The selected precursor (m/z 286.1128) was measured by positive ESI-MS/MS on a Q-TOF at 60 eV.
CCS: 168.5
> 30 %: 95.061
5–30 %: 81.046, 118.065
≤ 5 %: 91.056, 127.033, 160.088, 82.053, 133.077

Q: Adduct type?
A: [M+H]+
Q: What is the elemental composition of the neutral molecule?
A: C14H15N5S
Q: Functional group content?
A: thioether; benzene ring; imidazole
Q: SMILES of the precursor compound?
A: Cc1ccc(-c2nnc(SCc3nccn3C)[nH]2)cc1
